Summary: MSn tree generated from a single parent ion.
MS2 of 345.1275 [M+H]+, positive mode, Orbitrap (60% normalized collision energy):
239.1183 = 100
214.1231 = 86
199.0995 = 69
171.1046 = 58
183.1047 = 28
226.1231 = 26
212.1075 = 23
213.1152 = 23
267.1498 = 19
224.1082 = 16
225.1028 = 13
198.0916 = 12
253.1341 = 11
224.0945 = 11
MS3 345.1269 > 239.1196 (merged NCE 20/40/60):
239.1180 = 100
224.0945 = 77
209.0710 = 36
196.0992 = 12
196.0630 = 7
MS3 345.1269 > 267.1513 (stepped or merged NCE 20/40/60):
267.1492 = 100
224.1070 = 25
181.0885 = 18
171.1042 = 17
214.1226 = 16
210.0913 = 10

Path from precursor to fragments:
C18H21N2O3S+ -(C3H6O2S)-> C15H15N2O+
C18H21N2O3S+ -(CH2O2S)-> C17H19N2O+
1. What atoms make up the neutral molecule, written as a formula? C18H20N2O3S
2. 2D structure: COc1ccc2nc(C3CC3)cc(C(=O)N3CC[S+]([O-])CC3)c2c1
